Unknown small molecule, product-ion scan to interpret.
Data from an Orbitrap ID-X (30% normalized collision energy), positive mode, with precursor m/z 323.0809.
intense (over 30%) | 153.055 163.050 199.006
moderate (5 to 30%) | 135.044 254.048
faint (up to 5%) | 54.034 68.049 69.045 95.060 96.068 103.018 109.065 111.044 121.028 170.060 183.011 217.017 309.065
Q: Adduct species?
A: [M+H]+
Q: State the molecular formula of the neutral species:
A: C13H14N4O4S
Q: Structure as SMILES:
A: COC(=O)c1ccc(S(=O)(=O)N2CC(n3ccnn3)C2)cc1
